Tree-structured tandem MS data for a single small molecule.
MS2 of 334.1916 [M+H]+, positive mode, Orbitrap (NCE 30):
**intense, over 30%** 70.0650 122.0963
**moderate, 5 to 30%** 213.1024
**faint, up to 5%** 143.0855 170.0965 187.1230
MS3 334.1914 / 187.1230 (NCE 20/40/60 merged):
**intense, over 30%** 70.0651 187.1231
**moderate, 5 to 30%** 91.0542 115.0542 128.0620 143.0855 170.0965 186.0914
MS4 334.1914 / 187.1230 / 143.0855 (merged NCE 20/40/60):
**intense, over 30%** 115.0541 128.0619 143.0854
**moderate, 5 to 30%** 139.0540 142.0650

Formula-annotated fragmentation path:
C21H24N3O+, minus C9H9NO gives C12H15N2+, minus CH4N2 gives C11H11+
formula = C21H23N3O
smiles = c1cccc(C(C#N)C2CCCN2C(=O)Nc2ccc(CC)cc2)c1
